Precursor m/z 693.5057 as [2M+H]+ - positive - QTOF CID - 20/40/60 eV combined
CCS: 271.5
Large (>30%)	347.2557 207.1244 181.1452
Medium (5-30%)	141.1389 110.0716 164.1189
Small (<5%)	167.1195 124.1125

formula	C18H30N6O
fragments	347.2557 C18H31N6O+; 207.1244 C10H15N4O+; 181.1452 C9H17N4+; 141.1389 C8H17N2+; 110.0716 C5H8N3+
groups	tertiary amine, urea, piperidine
smiles	O=C(NC1CCN(C2CC2)CC1)NC(c1nnc2n1CCC2)C(C)C
